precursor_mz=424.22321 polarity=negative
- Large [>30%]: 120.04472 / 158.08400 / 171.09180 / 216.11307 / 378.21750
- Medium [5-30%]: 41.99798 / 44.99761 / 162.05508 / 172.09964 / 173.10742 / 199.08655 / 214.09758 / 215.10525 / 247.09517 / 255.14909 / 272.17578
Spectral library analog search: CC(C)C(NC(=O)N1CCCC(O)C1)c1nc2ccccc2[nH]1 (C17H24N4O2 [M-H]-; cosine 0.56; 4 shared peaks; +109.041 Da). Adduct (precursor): [M+HCOO]-. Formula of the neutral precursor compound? C23H29N3O2. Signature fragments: 41.99798 = cyanate. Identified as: N-[(4-BUTOXYPHENYL)METHYL]-3-(2-ETHYL-1H-1,3-BENZODIAZOL-5-YL)PROPANAMIDE. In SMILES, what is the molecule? c1cc2nc(CC)[nH]c2cc1CCC(=O)NCc1ccc(OCCCC)cc1. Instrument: Orbitrap ID-X. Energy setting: NCE 60.
